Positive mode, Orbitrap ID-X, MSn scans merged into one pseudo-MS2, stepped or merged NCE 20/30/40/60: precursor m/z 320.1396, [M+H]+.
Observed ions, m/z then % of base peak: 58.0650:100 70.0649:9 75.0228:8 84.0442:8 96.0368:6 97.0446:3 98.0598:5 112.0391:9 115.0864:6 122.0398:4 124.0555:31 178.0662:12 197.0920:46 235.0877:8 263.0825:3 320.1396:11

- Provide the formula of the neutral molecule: C16H18FN3O3
- Which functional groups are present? amide; lactam; benzene ring; aryl fluoride
- Annotated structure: O=C(NCC(=O)N1CCC1)C1CC(=O)N(c2ccc(F)cc2)C1
